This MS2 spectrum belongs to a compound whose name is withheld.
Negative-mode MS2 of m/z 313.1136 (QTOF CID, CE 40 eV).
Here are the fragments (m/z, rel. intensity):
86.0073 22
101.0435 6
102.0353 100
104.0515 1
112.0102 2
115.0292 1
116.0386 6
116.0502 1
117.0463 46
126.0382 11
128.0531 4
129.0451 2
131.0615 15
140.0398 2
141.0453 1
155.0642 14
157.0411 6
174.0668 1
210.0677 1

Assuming [M-H]-, subtracting the adduct gives 313.1136 + 1.0073 = 314.1209 Da for the neutral.
Accurate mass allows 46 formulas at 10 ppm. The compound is C16H18N4OS (+2.4 ppm, 10 rings plus double bonds).
Here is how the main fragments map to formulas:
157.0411 C9H5N2O-, loss of C7H12N2S
155.0642 C7H11N2S-, loss of C9H6N2O
131.0615 C8H7N2-, loss of C8H10N2OS
126.0382 C6H8NS-, loss of C10H9N3O
117.0463 C7H5N2-, loss of C9H12N2OS
102.0353 C7H4N-, loss of C9H13N3OS
86.0073 C3H4NS-, loss of C13H13N3O
Bond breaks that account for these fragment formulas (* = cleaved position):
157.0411 *C(=O)CNc1ccc(C#N)cc1
155.0642 *NCc1csc(C(C)C)n1
131.0615 *CNc1ccc(C#N)cc1
126.0382 *c1csc(C(C)C)n1
Identified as CC(C)c1nc(CNC(=O)CNc2ccc(C#N)cc2)cs1 (molecular formula C16H18N4OS).
